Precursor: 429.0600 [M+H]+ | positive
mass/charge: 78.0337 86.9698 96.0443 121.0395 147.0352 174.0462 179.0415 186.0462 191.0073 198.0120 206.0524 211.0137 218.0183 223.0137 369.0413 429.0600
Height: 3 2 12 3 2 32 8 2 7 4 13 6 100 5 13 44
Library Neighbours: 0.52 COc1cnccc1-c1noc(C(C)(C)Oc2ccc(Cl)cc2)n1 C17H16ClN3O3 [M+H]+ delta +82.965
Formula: C18H10F6N4S
Rdbe: 13
Smiles: c1(C(F)(F)F)nc2ccccn2c1-c1csc(Nc2ccc(C(F)(F)F)cc2)n1
Name: Antitumor Compound 1
Instrument: Orbitrap ID-X, MSn scans merged into one pseudo-MS2
Collision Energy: merged NCE 20/40/60
